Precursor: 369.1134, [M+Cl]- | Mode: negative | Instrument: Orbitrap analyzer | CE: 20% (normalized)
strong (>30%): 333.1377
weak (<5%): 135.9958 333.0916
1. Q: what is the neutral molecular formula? C18H23ClN2O2
2. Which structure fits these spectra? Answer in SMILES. CCC(CC)C1CC(NC(=O)c2ccc(C#N)c(Cl)c2)CCO1
